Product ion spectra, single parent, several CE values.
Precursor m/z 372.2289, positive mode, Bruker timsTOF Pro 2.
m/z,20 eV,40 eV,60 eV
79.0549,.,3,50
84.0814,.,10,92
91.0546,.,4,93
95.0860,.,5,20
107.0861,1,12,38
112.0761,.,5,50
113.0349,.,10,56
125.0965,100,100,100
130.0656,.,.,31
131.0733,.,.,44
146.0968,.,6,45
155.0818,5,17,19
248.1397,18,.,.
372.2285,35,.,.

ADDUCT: [M+H]+
FRAGMENTS: 248.1397 C13H18N3O2+, 155.0818 C7H11N2O2+, 146.0968 C10H12N+, 131.0733 C9H9N+, 130.0656 C9H8N+, 125.0965 C8H13O+, 113.0349 C4H5N2O2+, 112.0761 C6H10NO+
FORMULA: C21H29N3O3
SMILES: C=C(C)C1OCCC1CNC(=O)N(C)C1CCCN(c2ccccc2)C1=O
